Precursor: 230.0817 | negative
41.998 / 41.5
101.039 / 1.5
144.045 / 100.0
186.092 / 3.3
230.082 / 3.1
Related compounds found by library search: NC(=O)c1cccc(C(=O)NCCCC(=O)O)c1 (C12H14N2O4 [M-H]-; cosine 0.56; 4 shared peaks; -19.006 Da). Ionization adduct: [M-H]-. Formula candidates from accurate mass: C13H13NO3 (-2.5 ppm), C8H13F4NO2 (+3.2 ppm), C6H10FN7O2 (+4.2 ppm); 7 CHNOPSFCl formulas within 5 ppm. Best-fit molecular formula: C13H13NO3. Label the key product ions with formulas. 186.092 C12H12NO-, 144.045 C9H6NO-, 41.998 CNO-. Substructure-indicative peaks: 41.998 = cyanate. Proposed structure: CC(C)n1cc(C(=O)O)c2ccccc2c1=O. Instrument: Orbitrap ID-X, MSn scans merged into one pseudo-MS2. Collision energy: merged NCE 20/30/40/60.
